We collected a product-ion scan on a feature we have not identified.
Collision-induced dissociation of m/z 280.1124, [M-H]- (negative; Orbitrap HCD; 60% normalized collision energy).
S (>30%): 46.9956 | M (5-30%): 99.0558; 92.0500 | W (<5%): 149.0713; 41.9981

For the [M-H]- case the neutral comes to 280.1124 + 1.0073 = 281.1197 Da.
Within 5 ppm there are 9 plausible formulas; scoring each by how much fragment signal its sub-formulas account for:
C13H19N3O2S -0.4 ppm, 100%
C11H13F2N7 -1.3 ppm, 11%
C8H20ClN7S +2.6 ppm, 85%
C10H17F2N3O4 +3.4 ppm, 19%
C10H20FN3O3S -4.5 ppm, 97%
The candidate C13H19N3O2S wins on explained fragment intensity; error -0.4 ppm, RDBE 6.
Going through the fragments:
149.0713 C8H9N2O-, loss of C5H9NOS
99.0558 C4H7N2O-, loss of C9H11NOS
92.0500 C6H6N-, loss of C7H12N2O2S
46.9956 CH3S-, loss of C12H15N3O2
41.9981 CNO-, loss of C12H18N2OS; cyanate
Which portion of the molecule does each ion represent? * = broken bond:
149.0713 *Nc1cccc(C(=O)NC)c1
99.0558 *CCC(N)C(=O)N*
92.0500 *Nc1cccc(*)c1
Record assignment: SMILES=CNC(=O)c1cccc(NC(=O)C(N)CCSC)c1; formula=C13H19N3O2S
